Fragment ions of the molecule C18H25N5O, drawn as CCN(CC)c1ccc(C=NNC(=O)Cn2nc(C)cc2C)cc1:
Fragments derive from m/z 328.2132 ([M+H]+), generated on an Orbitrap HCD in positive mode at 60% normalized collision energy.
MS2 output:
79.054	5	C6H7+
82.065	6
97.076	33	C5H9N2+
105.070	4	C8H9+
109.076	57	C6H9N2+
118.065	4	C8H8N+
120.081	5	C8H10N+
131.060	11	C8H7N2+
133.076	4	C8H9N2+
133.089	4	C9H11N+
145.076	6	C9H9N2+
148.099	4	C9H12N2+
159.092	6	C10H11N2+
160.099	4	C10H12N2+
161.107	100	C10H13N2+
173.108	7	C11H13N2+
175.123	16	C11H15N2+
176.131	42	C11H16N2+
177.139	17	C11H17N2+
204.150	7	C12H18N3+
